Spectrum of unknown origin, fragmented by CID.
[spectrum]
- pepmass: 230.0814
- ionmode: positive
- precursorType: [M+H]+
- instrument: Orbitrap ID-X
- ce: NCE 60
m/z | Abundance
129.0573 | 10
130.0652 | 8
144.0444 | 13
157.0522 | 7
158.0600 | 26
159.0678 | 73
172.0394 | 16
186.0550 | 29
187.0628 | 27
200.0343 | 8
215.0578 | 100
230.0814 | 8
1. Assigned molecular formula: C13H11NO3
2. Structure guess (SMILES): c1cc2c(OC)c3ccoc3nc2cc1OC
3. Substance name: Evolitrine
4. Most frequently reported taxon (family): Rutaceae
